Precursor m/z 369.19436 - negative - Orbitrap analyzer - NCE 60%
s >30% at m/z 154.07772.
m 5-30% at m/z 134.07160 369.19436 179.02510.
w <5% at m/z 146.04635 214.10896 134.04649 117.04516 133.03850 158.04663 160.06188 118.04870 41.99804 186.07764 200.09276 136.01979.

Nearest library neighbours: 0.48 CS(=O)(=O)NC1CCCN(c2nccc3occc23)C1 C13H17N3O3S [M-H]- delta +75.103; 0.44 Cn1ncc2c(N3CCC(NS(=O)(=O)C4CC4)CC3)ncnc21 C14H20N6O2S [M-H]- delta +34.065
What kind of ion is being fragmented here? [M-H]-
Monoisotopic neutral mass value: 370.2030
Molecular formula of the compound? C18H23FN8
Peak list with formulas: 214.10896 C11H12N5-
So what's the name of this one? 6-ethyl-5-fluoro-N-methyl-N-{[1-(9H-purin-6-yl)piperidin-4-yl]methyl}pyrimidin-4-amine
What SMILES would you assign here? CCc1ncnc(N(C)CC2CCN(c3ncnc4nc[nH]c34)CC2)c1F
